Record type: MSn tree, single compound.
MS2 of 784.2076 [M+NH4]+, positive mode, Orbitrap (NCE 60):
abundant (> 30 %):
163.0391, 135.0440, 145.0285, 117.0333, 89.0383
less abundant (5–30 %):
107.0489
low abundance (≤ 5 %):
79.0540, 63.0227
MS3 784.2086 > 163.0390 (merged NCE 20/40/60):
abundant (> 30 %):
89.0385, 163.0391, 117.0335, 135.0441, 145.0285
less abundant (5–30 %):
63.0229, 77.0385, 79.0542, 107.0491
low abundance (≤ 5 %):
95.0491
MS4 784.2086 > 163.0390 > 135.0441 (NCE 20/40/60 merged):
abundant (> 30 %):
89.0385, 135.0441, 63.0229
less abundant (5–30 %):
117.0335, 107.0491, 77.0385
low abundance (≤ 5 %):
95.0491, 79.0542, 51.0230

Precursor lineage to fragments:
C37H38NO18+ -(C28H31NO15)-> C9H7O3+ -(CO)-> C8H7O2+
1. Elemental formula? C37H34O18
2. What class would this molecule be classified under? Organic acids and derivatives > Carboxylic acids and derivatives > Hexacarboxylic acids and derivatives
3. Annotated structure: C(OC(=O)C=Cc1ccc(O)c(O)c1)(C(OC(=O)C(C)C)C(=O)O)C(OC(=O)C=Cc1ccc(O)c(O)c1)C(OC(=O)C=Cc1ccc(O)c(O)c1)C(=O)O
